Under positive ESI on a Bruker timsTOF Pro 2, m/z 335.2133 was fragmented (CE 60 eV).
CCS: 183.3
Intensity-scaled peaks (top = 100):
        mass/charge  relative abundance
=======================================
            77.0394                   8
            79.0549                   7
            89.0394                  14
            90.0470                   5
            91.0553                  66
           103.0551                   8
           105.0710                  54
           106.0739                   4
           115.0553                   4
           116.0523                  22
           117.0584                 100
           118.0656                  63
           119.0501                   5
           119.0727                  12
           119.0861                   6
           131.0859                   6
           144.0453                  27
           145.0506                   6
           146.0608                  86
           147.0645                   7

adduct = [M+H]+
formula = C22H26N2O
smiles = Cc1cccc(CC2(C)CCCN2C(=O)c2ccc3c(c2)CNC3)c1
